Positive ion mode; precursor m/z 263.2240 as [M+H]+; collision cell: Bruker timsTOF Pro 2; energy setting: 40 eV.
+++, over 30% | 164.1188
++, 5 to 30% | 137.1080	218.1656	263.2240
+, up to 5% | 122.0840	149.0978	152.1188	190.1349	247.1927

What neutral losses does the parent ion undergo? C2H7N (dimethylamine or ethylamine) to 218.1656
Neutral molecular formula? C15H26N4
Assigned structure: N1(c2cc(C)nc(C(C)C)n2)CCC(NCC)CC1
